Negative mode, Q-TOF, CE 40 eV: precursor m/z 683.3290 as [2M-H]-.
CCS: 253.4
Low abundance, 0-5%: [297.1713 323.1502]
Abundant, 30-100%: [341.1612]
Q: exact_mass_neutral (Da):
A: 342.1692
Q: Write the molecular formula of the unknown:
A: C18H22N4O3
Q: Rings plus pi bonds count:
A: 10
